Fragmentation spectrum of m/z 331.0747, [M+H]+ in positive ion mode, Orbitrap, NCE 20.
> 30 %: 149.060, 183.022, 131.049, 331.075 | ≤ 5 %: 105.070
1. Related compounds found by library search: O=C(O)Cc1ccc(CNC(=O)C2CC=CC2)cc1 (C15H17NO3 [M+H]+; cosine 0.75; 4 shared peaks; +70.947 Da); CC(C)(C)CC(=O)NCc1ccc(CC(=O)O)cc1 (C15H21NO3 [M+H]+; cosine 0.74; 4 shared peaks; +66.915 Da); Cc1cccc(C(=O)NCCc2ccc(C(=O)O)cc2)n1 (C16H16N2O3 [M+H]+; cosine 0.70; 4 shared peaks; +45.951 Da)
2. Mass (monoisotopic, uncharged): 330.0674
3. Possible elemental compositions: C16H14N2O4S (0.0 ppm), C14H8F2N6O2 (-0.8 ppm), C16H11F5O2 (-1.5 ppm), C16H12ClFN4O (-2.9 ppm), C10H17Cl2F5N2 (-4.5 ppm); 50 CHNOPSFCl formulas within 5 ppm
4. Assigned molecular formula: C16H14N2O4S
5. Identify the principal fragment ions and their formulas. 183.022 C7H7N2O2S+, 149.060 C9H9O2+, 131.049 C9H7O+, 105.070 C8H9+
6. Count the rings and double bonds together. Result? 11
7. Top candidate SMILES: N#Cc1ccccc1S(=O)(=O)NCCc1cccc(C(=O)O)c1
